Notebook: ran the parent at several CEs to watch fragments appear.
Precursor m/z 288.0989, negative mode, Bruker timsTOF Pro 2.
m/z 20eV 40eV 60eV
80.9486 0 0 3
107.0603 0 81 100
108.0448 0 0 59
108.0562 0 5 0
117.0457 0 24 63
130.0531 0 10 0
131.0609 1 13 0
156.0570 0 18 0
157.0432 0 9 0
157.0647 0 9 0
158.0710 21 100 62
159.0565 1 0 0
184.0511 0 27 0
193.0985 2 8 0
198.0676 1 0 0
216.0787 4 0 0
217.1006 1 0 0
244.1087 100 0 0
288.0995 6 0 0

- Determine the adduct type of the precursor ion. [M-H]-
- Interpreted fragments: 244.1087 C13H14N3O2-, 184.0511 C10H6N3O-, 158.0710 C9H8N3-, 156.0570 C9H6N3-
- Based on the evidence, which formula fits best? C14H15N3O4
- Identify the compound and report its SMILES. CCOCC(=O)Nc1cccc(-n2ccc(C(=O)O)n2)c1
